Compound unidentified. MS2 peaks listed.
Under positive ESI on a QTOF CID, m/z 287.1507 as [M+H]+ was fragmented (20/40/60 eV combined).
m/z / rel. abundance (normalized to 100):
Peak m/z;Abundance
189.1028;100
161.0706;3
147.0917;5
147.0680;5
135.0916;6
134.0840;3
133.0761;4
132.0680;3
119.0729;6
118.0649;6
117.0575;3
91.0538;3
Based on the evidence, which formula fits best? C15H18N4O2
2D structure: c12cc(NC(C)c3nc(CC)no3)ccc1CCC(=O)N2
